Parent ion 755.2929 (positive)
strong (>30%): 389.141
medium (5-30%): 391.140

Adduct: [2M+Na]+
Neutral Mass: 366.1514
Formula: C20H22N4OS
Precursor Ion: C40H44N8NaO2S2+
Fragments: 389.141 C20H22N4NaOS+
Instrument: Bruker timsTOF Pro 2
Collision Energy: 40 eV
Ccs: 285.0
